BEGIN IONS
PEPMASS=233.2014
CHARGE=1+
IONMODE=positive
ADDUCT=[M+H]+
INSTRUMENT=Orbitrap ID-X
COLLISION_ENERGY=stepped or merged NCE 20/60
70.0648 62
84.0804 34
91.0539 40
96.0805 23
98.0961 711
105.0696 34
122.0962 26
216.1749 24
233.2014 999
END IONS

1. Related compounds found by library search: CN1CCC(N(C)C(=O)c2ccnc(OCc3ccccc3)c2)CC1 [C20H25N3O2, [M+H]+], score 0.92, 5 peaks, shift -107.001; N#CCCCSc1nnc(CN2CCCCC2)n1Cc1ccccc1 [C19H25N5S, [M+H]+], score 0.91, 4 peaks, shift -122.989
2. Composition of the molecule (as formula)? C15H24N2
3. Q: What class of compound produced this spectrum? Alkaloids and derivatives > Lupin alkaloids > Aloperine and related alkaloids
4. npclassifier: Alkaloids / Lysine alkaloids
5. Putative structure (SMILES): C1=C2CCCNC2C2CC1C1CCCCN1C2
6. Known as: Aloperine
7. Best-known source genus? Sophora
